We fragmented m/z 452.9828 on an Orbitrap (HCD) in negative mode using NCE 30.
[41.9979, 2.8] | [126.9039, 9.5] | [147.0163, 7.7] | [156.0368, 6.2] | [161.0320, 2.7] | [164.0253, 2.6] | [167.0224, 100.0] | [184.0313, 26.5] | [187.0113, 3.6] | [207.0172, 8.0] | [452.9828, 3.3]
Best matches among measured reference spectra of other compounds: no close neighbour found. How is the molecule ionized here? [M-H]-. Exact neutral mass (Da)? 453.9914. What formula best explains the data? C14H11F4IN4O. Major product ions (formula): 167.0224 C5H3F4N2-; 156.0368 C6H4F2N3-; 147.0163 C5H2F3N2-; 126.9039 I-. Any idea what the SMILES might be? O=C(Cn1nc(C(F)F)cc1C(F)F)NN=Cc1cccc(I)c1. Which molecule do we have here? 2-[3,5-bis(difluoromethyl)-1H-pyrazol-1-yl]-N'-(3-iodobenzylidene)acetohydrazide.
